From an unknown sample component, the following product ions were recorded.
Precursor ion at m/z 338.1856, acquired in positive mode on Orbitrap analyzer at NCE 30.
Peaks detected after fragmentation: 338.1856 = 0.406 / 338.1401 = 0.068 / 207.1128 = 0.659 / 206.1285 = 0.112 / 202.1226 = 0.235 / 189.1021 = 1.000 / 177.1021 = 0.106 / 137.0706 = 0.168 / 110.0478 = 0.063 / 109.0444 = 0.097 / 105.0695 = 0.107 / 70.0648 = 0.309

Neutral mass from [M+H]+: 338.1856 - 1.0073 = 337.1783 Da.
The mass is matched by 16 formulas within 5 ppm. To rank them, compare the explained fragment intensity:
C20H23N3O2 -2.1 ppm, 97%
C10H21F2N9O2 -0.9 ppm, 96%
C15H24ClN7 +0.5 ppm, 91%
C13H20FN9O +2.5 ppm, 77%
Chosen: C20H23N3O2. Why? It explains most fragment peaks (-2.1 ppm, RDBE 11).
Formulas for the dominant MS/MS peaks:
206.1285 C11H16N3O+, loss of C9H8O
202.1226 C13H16NO+, loss of C7H8N2O
189.1021 C11H13N2O+, loss of C9H11NO
177.1021 C10H13N2O+, loss of C10H11NO
137.0706 C7H9N2O+, loss of C13H15NO
105.0695 C8H9+, loss of C12H15N3O2
70.0648 C4H8N+, loss of C16H16N2O2
Structural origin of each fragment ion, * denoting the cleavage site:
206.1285 *N1CC(Cn2nc(C3CC3)ccc2=O)C1
202.1226 *CC1CN(C(=O)Cc2ccccc2C)C1
189.1021 *CC(C*)Cn1nc(C2CC2)ccc1=O
137.0706 *n1nc(C2CC2)ccc1=O
Spectrum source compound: Cc1ccccc1CC(=O)N1CC(Cn2nc(C3CC3)ccc2=O)C1, C20H23N3O2.
